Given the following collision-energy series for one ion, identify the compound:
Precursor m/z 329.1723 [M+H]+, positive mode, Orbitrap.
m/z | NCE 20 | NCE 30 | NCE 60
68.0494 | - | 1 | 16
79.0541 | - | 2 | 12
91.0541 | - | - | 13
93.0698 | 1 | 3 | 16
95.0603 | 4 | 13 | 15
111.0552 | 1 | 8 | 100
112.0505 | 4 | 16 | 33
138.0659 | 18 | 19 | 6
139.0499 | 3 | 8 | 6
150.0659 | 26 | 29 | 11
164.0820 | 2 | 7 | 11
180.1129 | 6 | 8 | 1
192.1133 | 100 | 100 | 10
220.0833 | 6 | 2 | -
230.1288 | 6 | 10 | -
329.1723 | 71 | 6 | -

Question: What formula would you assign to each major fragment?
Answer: 230.1288 C13H16N3O+; 192.1133 C10H14N3O+; 164.0820 C8H10N3O+; 150.0659 C7H8N3O+; 138.0659 C6H8N3O+; 112.0505 C4H6N3O+; 95.0603 C5H7N2+; 93.0698 C7H9+
Question: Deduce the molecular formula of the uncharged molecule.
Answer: C16H20N6O2
Question: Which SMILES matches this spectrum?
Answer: Cc1ccnc(C(=O)N2CCC(C3CC3)C2c2n[nH]c(=O)n2C)n1
